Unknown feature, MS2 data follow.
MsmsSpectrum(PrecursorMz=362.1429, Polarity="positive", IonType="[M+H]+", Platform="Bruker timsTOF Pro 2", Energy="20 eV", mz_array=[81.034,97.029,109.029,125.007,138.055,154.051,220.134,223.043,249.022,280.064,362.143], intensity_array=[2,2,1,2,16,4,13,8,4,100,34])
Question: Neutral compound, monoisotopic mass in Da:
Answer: 361.1348
Question: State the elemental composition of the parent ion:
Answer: C19H24NO4S+
Question: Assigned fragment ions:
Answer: 280.064 C13H14NO4S+; 220.134 C13H18NO2+; 138.055 C7H8NO2+
Question: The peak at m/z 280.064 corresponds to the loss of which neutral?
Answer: C6H10
Question: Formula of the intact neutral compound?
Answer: C19H23NO4S
Question: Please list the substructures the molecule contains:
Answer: amide; benzene ring; furan
Question: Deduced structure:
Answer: CN(C(=O)c1occc1CS(=O)(=O)c1ccccc1)C1CCCCC1
